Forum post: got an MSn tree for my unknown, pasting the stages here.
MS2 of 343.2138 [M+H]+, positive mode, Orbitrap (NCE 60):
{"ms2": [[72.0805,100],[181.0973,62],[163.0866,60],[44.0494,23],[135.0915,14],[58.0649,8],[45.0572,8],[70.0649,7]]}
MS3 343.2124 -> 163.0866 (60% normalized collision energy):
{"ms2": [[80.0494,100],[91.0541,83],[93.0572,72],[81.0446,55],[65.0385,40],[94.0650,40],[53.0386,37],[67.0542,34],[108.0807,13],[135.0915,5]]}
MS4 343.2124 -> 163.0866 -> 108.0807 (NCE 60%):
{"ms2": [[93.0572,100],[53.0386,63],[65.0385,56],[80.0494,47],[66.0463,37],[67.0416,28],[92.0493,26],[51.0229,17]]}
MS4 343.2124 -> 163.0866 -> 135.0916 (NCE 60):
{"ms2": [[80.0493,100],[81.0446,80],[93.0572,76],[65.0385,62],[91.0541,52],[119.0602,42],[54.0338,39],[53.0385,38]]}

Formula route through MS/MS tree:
C19H27N4O2+ -(C10H16N2O)-> C9H11N2O+ -(C2HNO)-> C7H10N+
C19H27N4O2+ -(C10H16N2O)-> C9H11N2O+ -(CO)-> C8H11N2+
1. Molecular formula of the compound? C19H26N4O2
2. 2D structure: CN(C)CCOc1ccc(NC(=O)c2n[nH]c3c2CCCCC3)cc1
